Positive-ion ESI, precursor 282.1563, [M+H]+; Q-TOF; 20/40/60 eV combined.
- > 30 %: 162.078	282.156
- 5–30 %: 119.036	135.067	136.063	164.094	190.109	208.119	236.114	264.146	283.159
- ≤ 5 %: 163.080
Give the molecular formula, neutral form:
C12H19N5O3
Please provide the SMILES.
CCN(CCO)c1ncnc2c1ncn2CC(O)CO
